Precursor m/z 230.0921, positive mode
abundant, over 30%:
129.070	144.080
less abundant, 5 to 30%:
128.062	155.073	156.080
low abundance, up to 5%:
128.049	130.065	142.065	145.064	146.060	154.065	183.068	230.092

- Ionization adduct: [M+H]+
- Monoisotopic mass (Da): 229.0851
- Suggest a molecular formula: C12H11N3O2
- SMILES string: O=C(O)c1nnn(-c2ccccc2)c1C1CC1
- Instrument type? Orbitrap ID-X
- Energy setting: NCE 30
